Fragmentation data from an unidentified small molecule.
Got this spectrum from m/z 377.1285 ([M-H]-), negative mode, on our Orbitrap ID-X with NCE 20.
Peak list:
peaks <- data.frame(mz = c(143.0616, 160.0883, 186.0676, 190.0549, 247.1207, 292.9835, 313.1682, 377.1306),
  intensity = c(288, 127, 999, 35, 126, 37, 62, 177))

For [M-H]- the neutral molecule weighs 377.1285 + 1.0073 = 378.1358.
65 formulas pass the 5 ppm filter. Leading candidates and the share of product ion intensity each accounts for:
C17H22N4O4S -1.1 ppm, 98%
C11H23N8O3PS +1.7 ppm, 94%
C15H16F2N8O2 -1.7 ppm, 94%
C10H19FN10O3S +3.0 ppm, 94%
In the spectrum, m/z 313.1682 is attributed to C17H21N4O2- from C17H22N4O4S, which C15H16F2N8O2 cannot reproduce.
In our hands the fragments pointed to C17H22N4O4S: -1.1 ppm, RDBE 9.
Annotated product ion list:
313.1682 C17H21N4O2-, loss of sulfur dioxide (O2S)
247.1207 C12H15N4O2-, loss of C5H6O2S
190.0549 C7H12NO3S-, loss of C10H9N3O
186.0676 C10H8N3O-, loss of C7H13NO3S
160.0883 C9H10N3-, loss of C8H11NO4S
143.0616 C9H7N2-, loss of C8H14N2O4S
Putative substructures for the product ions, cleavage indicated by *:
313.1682 *CCC1(C*)CN(C(=O)NC(C)c2nc3ccccc3[nH]2)CCO1
247.1207 *OCCN(*)C(=O)NC(C)c1nc2ccccc2[nH]1
190.0549 *N1CCOC2(CCS(=O)(=O)C2)C1
186.0676 *C(=O)NC(C)c1nc2ccccc2[nH]1
Assigned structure CC(NC(=O)N1CCOC2(CCS(=O)(=O)C2)C1)c1nc2ccccc2[nH]1; molecular formula C17H22N4O4S.
